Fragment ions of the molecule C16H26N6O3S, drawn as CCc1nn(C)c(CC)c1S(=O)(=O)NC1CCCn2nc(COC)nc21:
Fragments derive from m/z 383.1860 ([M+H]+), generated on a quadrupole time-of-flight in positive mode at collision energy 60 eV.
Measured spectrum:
peaks = [
    (70.066, 30.7, "C4H8N+"),
    (109.077, 100.0, "C6H9N2+"),
    (121.077, 20.0, "C7H9N2+"),
    (122.084, 27.7, "C7H10N2+"),
    (134.073, 40.5, "C7H8N3+"),
    (136.088, 86.2, "C7H10N3+"),
    (137.108, 36.6, "C8H13N2+"),
    (201.070, 22.9, "C8H13N2O2S+")
]
